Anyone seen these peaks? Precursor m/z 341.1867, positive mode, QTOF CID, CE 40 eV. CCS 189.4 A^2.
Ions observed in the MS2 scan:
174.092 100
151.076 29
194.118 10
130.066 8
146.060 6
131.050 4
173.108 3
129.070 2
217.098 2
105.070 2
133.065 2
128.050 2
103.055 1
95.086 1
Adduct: [M+H]+
Precursor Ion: C20H25N2O3+
Fragments: 194.118 C11H16NO2+; 174.092 C11H12NO+; 173.108 C11H13N2+; 151.076 C9H11O2+; 146.060 C9H8NO+; 131.050 C9H7O+; 130.066 C9H8N+
Formula: C20H24N2O3
Smiles: CCc1cc(C(=O)NCCN2CCc3ccccc3C2=O)oc1CC
